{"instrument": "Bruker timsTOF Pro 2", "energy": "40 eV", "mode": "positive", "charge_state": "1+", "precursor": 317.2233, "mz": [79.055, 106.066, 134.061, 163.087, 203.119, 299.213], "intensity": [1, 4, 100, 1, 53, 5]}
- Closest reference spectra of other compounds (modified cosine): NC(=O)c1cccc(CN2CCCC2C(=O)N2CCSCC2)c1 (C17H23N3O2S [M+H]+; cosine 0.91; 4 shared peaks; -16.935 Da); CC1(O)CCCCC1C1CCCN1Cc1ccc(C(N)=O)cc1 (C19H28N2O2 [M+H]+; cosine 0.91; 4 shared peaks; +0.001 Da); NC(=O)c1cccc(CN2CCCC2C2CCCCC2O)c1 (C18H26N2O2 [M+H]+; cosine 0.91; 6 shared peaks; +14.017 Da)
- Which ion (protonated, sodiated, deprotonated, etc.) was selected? [M+H]+
- Exact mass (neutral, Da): 316.2151
- Formulas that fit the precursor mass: C19H28N2O2 (+3.0 ppm), C14H29ClN6 (+5.7 ppm), C14H28F4N2O (+7.1 ppm); 13 CHNOPSFCl formulas within 10 ppm
- Neutral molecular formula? C19H28N2O2
- Assign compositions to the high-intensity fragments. 299.213 C19H27N2O+; 203.119 C12H15N2O+; 134.061 C8H8NO+
- Substructures: amide; alcohol; tertiary amine; benzene ring; pyrrolidine
- In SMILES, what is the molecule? CC1(O)CCCCC1C1CCCN1Cc1cccc(C(N)=O)c1
- What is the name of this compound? 3-{[2-(2-hydroxy-2-methylcyclohexyl)pyrrolidin-1-yl]methyl}benzamide
